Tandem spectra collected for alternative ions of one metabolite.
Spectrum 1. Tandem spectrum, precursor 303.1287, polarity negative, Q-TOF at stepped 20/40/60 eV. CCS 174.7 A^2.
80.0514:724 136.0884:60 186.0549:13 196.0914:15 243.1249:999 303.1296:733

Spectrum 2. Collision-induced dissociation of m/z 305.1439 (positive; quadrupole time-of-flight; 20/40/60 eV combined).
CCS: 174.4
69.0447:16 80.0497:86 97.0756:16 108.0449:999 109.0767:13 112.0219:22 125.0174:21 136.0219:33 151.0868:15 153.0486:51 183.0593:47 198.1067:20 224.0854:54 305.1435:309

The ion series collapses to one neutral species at 304.1360 from 303.1287 as [M-H]-; 304.1366 from 305.1439 as [M+H]+.
Neutral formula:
C15H20N4OS
Note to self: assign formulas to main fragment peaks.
from the [M+H]+ precursor, 224.0854 C10H14N3OS+; 183.0593 C8H11N2OS+; 153.0486 C7H9N2S+; 108.0449 C6H6NO+; 80.0497 C5H6N+
Which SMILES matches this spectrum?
CCn1cc(C2CSCCN2C(=O)c2c[nH]cc2C)cn1
